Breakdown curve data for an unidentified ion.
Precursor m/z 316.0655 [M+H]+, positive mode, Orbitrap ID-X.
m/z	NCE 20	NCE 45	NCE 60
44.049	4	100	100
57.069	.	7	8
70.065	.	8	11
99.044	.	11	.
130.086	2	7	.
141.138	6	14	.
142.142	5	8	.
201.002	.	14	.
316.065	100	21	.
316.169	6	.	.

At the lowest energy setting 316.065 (C12H19BrN3O2+) is the base peak; at the highest, 44.049 (C2H6N+) is.
Question: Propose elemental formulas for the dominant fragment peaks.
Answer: 201.002 C7H10BrN2+; 99.044 C5H7O2+; 70.065 C4H8N+; 44.049 C2H6N+
Question: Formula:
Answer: C12H18BrN3O2
Question: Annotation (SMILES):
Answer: Brc1cnn(CC2CN(CC3COCCO3)C2)c1
Question: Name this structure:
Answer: 4-bromo-1-({1-[(1,4-dioxan-2-yl)methyl]azetidin-3-yl}methyl)-1H-pyrazole
